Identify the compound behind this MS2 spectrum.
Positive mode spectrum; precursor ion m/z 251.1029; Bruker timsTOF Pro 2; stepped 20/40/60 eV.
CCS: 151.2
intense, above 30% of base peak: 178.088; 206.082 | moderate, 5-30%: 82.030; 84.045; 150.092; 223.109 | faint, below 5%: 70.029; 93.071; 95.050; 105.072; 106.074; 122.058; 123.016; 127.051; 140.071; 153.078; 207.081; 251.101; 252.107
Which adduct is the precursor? [M+H]+. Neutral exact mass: 250.0954. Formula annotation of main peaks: 206.082 C11H12NO3+; 178.088 C10H12NO2+; 150.092 C9H12NO+; 84.045 C4H6NO+; 82.030 C4H4NO+. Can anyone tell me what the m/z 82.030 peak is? C4H4NO+. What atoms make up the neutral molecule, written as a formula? C12H14N2O4. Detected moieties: imide. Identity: 3-{1,3-dioxo-octahydrocyclopenta[c]pyrrol-2-yl}piperidine-2,6-dione. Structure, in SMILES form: O=C1CCC(N2C(=O)C3CCCC3C2=O)C(=O)N1.
